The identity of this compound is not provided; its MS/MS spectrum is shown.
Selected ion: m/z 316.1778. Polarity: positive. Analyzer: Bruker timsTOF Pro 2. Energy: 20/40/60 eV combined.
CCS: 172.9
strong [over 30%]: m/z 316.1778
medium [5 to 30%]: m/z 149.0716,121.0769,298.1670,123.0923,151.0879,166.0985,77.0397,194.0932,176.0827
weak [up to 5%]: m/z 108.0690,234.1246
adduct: [M+H]+
formula: C16H21N5O2
smiles: CCc1nnc(C)cc1C(=O)NC1CCOC1c1ccnn1C
